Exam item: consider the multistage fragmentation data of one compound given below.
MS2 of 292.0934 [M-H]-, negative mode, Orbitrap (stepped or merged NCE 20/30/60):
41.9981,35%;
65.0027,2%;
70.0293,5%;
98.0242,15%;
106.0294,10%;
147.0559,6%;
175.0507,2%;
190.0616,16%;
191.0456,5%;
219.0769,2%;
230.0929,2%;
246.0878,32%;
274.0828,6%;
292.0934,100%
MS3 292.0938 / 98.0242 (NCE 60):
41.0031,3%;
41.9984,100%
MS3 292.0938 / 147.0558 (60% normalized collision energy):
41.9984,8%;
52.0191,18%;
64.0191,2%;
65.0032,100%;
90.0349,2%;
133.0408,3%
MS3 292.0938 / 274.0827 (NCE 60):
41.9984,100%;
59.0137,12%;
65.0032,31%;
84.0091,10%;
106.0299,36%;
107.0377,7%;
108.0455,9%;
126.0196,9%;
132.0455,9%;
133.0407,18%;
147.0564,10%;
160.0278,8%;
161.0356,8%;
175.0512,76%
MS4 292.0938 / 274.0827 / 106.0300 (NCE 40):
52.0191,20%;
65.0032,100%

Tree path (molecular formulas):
C13H14N3O5-, minus C9H10N2O3 gives C4H4NO2-
C13H14N3O5-, minus C5H7NO4 gives C8H7N2O-
C13H14N3O5-, minus H2O gives C13H12N3O4-
Neutral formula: C13H15N3O5
Suggested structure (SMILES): Cc1cc(C(=O)NCC(C)(O)C(=O)O)c2c(C)noc2n1
